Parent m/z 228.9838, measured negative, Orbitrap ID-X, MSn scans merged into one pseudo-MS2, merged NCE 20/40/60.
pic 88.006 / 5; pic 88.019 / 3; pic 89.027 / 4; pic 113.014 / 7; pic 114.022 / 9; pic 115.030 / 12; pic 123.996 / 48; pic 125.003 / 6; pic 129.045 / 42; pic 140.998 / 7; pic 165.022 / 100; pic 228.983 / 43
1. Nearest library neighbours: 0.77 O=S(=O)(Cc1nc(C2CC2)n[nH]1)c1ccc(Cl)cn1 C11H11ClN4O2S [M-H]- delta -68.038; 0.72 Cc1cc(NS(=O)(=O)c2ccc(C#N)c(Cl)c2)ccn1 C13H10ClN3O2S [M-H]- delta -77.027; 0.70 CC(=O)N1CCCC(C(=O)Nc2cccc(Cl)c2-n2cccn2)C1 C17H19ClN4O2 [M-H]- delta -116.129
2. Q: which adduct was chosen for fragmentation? [M-H]-
3. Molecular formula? C8H7ClN2O2S
4. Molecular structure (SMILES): CC1=NS(=O)(=O)c2cc(Cl)ccc2N1
5. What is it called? diazoxide
